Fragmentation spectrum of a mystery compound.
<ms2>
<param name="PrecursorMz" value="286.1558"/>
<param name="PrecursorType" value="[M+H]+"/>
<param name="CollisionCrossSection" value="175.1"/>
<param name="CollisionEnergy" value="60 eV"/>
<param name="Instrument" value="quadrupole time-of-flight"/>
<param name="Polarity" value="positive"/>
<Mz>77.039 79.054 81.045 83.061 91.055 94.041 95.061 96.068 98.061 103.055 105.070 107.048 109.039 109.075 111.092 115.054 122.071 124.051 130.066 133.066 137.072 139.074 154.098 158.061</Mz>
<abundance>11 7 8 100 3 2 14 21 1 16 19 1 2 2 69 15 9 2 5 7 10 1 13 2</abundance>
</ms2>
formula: C16H19N3O2
smiles: CCc1cc(C(=O)NC2c3ccccc3CC2O)n(C)n1
name: 3-ethyl-N-[(1R,2S)-2-hydroxy-2,3-dihydro-1H-inden-1-yl]-1-methyl-1H-pyrazole-5-carboxamide
